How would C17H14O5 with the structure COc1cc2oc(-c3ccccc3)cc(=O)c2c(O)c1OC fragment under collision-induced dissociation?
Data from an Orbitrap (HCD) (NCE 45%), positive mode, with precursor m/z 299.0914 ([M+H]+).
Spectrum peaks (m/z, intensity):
108.0206	51
136.0156	55
154.0258	22
210.0678	132	C14H10O2+
238.0628	999	C15H10O3+
254.0577	31	C15H10O4+
255.0654	26	C15H11O4+
266.0575	647	C16H10O4+
283.0605	36	C16H11O5+
284.0685	102	C16H12O5+
299.0921	31	C17H15O5+
